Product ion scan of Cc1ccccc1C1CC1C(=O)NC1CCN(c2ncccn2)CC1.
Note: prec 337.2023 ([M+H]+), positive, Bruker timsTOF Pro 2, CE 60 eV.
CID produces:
BEGIN PEAKS
> 79.0296 14;
> 81.0452 5;
> 91.0549 46;
> 96.0559 3;
> 106.0408 5;
> 108.0565 49;
> 115.0552 89;
> 116.0627 46;
> 129.0707 11;
> 131.0865 22;
> 134.0722 36;
> 141.0709 59;
> 144.0580 100;
> 162.1036 10
END PEAKS
